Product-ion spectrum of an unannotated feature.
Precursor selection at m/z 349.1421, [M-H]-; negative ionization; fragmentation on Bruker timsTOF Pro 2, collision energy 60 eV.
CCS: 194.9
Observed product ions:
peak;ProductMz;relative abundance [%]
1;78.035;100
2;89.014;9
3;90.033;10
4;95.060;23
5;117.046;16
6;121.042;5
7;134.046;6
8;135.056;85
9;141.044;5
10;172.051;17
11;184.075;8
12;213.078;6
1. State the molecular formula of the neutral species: C18H18N6O2
2. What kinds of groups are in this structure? amide, pyridine, pyrazole
3. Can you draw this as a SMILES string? c1cc(C(=O)Nc2ccc(-n3nc(C)cc3C)nc2)cnc1C(=O)NC
